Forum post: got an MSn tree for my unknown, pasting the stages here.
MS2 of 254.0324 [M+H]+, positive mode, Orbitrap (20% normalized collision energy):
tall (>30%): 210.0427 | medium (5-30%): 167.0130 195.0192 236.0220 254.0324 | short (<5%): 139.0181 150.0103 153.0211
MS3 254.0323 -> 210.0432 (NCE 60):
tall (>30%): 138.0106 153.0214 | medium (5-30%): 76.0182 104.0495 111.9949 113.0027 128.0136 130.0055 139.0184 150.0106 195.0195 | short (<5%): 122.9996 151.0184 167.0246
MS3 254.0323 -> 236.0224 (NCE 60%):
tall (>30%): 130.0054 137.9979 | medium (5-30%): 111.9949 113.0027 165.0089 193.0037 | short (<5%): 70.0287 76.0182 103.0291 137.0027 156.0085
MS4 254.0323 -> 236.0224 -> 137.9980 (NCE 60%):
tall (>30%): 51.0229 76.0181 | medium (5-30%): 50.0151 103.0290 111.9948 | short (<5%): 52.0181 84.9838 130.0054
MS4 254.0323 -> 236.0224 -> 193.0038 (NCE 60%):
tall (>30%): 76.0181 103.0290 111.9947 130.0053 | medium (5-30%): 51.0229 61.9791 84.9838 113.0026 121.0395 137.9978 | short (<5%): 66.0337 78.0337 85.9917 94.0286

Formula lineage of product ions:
C10H9ClN3O3+ -(CO2)-> C9H9ClN3O+
C10H9ClN3O3+ -(H2O)-> C10H7ClN3O2+ -(C2H3O)-> C8H4ClN3O+
Neutral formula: C10H8ClN3O3
2D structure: n1c(OC)cc(C(=O)O)n1-c1ncccc1Cl
Name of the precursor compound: 1-(3-chloropyridin-2-yl)-3-methoxy-1H-pyrazole-5-carboxylic acid
